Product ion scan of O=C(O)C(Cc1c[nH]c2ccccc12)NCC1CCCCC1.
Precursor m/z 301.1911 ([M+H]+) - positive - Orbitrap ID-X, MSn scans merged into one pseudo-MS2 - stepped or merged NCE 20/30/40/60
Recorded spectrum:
{"mz": [55.0541, 65.0385, 88.0392, 89.0385, 90.0463, 91.0541, 115.0541, 117.0572, 118.0650, 132.0806, 146.0599, 188.0705],
 "intensity": [31, 23, 16, 33, 23, 71, 31, 53, 100, 19, 28, 11],
 "annotation": ["C4H7+", "C5H5+", "C3H6NO2+", "", "", "", "C9H7+", "C8H7N+", "C8H8N+", "C9H10N+", "", "C11H10NO2+"]}
